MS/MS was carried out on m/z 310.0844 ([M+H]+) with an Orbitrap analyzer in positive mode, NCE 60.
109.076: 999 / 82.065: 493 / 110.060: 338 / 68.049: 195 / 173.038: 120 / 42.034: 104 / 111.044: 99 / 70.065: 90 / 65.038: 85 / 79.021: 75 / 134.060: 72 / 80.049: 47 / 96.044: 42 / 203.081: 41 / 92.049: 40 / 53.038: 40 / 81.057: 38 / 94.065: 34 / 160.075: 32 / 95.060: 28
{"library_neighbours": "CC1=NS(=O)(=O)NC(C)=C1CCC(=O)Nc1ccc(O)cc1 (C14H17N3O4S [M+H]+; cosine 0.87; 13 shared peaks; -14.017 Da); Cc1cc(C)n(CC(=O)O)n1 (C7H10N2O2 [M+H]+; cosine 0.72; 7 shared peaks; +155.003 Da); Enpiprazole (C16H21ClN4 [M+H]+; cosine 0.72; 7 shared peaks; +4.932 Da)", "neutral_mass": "309.0783", "formula": "C13H15N3O4S", "fragments": "173.038 C6H9N2O2S+, 110.060 C6H8NO+, 109.076 C6H9N2+, 82.065 C5H8N+, 70.065 C4H8N+, 68.049 C4H6N+, 65.038 C5H5+, 42.034 C2H4N+", "smiles": "c1(O)cccc(NC(=O)CC2=C(C)NS(=O)(=O)N=C2C)c1"}
